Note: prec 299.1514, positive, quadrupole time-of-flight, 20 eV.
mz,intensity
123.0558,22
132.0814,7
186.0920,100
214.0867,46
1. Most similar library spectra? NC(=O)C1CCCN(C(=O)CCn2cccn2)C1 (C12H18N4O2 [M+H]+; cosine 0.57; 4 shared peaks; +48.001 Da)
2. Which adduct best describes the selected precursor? [M+H]+
3. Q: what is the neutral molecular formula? C16H18N4O2
4. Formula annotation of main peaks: 214.0867 C13H12NO2+; 186.0920 C12H12NO+; 132.0814 C9H10N+; 123.0558 C6H7N2O+
5. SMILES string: NC(=O)C1c2ccccc2CCN1C(=O)CCn1cccn1
6. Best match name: 2-[3-(1H-pyrazol-1-yl)propanoyl]-1,2,3,4-tetrahydroisoquinoline-1-carboxamide
